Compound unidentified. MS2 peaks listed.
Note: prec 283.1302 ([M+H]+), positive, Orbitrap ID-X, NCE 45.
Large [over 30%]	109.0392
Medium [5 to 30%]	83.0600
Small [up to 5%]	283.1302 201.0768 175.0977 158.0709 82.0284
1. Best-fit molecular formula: C14H14N6O
2. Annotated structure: Cc1nc(-c2cccc(NC(=O)c3cnn(C)c3)c2)n[nH]1
